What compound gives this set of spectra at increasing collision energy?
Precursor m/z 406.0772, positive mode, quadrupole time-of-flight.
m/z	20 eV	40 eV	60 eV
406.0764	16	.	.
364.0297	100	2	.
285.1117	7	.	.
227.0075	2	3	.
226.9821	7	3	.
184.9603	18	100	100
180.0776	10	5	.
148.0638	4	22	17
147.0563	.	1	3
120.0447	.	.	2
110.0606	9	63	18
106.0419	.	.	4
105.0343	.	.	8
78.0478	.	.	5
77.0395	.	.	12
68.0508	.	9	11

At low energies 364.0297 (C15H15BrN3O3+) dominates the spectrum; 184.9603 (C7H6BrO+) does so at high energies.
- Which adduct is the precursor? [M+H]+
- Key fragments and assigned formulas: 364.0297 C15H15BrN3O3+, 184.9603 C7H6BrO+, 180.0776 C8H10N3O2+, 110.0606 C6H8NO+, 77.0395 C6H5+, 68.0508 C4H6N+
- From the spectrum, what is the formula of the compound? C18H20BrN3O3
- Identify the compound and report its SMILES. n1c(Cc2ccc(OC(C)C)c(Br)c2)noc1Cc1c(C)noc1C
